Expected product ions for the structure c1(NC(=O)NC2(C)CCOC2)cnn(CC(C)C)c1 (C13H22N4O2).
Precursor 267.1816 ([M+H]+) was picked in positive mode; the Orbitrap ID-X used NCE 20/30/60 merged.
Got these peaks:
41.0385 5 C3H5+
43.0177 8 C2H3O+
55.0289 4 C2H3N2+
57.0697 30 C4H9+
82.0397 4 C3H4N3+
84.0554 4 C3H6N3+
85.0646 15 C5H9O+
102.0912 20 C5H12NO+
110.0347 56 C4H4N3O+
127.0614 5 C4H7N4O+
140.1182 4 C7H14N3+
166.0975 98 C8H12N3O+
183.1241 9 C8H15N4O+
211.1192 3 C9H15N4O2+
267.1817 100 C13H23N4O2+
